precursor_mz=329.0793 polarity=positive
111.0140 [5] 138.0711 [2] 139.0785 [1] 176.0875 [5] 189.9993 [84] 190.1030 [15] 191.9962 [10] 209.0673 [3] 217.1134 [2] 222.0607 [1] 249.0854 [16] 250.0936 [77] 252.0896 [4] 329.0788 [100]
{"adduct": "[M+H]+", "neutral_mass": "328.0715", "formula": "C14H17FN2O2S2", "smiles": "c1(N(CC)Cc2csc(CS(C)(=O)=O)n2)cccc(F)c1", "name": "N-ethyl-3-fluoro-N-{[2-(methanesulfonylmethyl)-1,3-thiazol-4-yl]methyl}aniline", "instrument": "Bruker timsTOF Pro 2", "collision_energy": "20 eV", "ccs": "167.3"}
